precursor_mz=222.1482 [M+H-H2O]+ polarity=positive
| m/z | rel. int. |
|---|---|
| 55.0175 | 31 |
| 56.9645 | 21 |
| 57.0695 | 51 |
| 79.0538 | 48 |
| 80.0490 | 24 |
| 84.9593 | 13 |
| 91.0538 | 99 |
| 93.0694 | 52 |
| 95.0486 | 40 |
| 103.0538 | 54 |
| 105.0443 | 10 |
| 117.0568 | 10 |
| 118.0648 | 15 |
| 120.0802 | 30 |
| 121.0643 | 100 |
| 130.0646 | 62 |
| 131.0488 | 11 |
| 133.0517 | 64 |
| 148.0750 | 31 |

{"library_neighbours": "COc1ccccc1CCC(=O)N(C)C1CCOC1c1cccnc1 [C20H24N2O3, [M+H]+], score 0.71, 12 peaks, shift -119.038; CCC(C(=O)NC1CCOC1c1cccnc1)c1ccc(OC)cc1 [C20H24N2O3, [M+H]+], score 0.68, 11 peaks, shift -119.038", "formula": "C13H21NO3", "diagnostic_ions": "91.0538 = benzyl/tropylium; 57.0695 = butyl cation", "class": "Benzene and substituted derivatives / Benzyl alcohols", "name": "Salbutamol", "smiles": "CC(C)(C)NCC(O)c1ccc(O)c(CO)c1", "instrument": "Orbitrap ID-X", "collision_energy": "60% (normalized)"}
